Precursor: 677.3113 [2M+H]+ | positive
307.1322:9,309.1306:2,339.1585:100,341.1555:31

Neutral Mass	338.1510
Formula	C16H23ClN4O2
Smiles	COC1CCN(C(=O)c2nc(N3CCCCC3)ncc2Cl)CC1
Instrument	Bruker timsTOF Pro 2
Collision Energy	40 eV
Ccs	259.6
